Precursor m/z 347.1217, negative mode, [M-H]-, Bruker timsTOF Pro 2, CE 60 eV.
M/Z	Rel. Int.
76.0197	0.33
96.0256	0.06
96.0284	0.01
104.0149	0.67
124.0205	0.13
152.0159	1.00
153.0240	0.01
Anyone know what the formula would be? C18H18F2N2O3
Which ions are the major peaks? 124.0205 C6H3FNO-; 96.0256 C5H3FN-
Degrees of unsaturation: 10
Annotated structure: CC(=O)N(C)CC(=O)Nc1ccc(OCc2cccc(F)c2)c(F)c1
What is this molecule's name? N-{3-fluoro-4-[(3-fluorophenyl)methoxy]phenyl}-2-(N-methylacetamido)acetamide
